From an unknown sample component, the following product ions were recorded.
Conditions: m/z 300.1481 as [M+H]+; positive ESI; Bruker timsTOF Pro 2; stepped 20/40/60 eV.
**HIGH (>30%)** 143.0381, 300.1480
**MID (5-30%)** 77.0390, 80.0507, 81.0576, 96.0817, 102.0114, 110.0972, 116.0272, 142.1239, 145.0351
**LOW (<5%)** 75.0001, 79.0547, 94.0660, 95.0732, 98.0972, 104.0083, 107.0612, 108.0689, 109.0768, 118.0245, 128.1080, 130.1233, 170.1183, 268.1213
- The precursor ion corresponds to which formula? C14H23ClN3O2+
- Ion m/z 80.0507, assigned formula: C5H6N+
- From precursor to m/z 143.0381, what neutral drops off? C8H15NO2
- Provide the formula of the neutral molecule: C14H22ClN3O2
- Degree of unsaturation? 5
- Which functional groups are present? amide; methoxy; piperidine; pyrazole; aryl chloride
- What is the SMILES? COCC1CCN(C(=O)Cn2nc(C)c(Cl)c2C)CC1
